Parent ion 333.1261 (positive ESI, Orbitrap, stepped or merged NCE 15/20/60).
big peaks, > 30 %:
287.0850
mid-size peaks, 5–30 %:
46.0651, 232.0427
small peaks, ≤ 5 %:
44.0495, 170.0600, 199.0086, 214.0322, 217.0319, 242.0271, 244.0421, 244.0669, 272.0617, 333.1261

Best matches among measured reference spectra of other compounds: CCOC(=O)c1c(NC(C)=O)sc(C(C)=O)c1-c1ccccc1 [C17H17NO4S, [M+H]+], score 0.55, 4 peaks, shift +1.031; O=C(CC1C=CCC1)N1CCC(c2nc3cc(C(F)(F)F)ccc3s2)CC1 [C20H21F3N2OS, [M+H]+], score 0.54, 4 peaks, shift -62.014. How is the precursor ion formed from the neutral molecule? [M+H]+. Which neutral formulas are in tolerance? C14H24ClF3OS (-0.1 ppm), C17H20N2O3S (-1.9 ppm), C12H20F4N2O2S (+2.0 ppm), C10H20N8OS2 (-4.0 ppm), C10H26ClN4O2PS (-4.3 ppm); 39 CHNOPSFCl formulas within 5 ppm. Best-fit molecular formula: C17H20N2O3S. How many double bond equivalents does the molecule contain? 9. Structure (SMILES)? CCOC(=O)c1c(-c2ccc(OC)cc2)csc1N=CN(C)C.
